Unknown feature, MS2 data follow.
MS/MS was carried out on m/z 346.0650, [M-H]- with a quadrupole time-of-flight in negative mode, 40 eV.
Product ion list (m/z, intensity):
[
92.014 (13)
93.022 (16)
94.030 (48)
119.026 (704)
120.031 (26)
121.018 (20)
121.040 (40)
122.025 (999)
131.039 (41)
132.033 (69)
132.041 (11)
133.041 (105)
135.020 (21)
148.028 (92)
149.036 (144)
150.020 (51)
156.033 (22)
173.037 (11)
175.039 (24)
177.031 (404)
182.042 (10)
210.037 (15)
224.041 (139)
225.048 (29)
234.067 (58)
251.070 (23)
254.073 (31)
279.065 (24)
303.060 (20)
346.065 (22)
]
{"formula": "C16H11F2N3O4", "smiles": "O=C(Nc1cc(-c2ccc(OC(F)F)cc2)no1)c1cc[nH]c(=O)c1", "name": "N-{3-[4-(difluoromethoxy)phenyl]-1,2-oxazol-5-yl}-2-oxo-1,2-dihydropyridine-4-carboxamide"}
